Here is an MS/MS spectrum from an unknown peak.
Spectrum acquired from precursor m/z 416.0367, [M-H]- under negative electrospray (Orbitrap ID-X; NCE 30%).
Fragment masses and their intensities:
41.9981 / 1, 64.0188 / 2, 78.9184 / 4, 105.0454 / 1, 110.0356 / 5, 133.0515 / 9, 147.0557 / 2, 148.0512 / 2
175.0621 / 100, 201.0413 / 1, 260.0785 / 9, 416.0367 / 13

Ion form [M-H]-; neutral M computed as 416.0367 + 1.0073 = 417.0440.
The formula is C17H16BrN5O3 (+0.8 ppm, RDBE 12).
Which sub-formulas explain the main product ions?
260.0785 C11H10N5O3-, loss of C6H5Br
175.0621 C8H7N4O-, loss of C9H8BrNO2
133.0515 C6H5N4-, loss of C11H10BrNO3
78.9184 Br-, loss of C17H15N5O3; bromide
The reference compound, O=C(NCC(O)c1cccc(Br)c1)c1cnn(-c2ccc(=O)[nH]n2)c1C, has the formula C17H16BrN5O3.
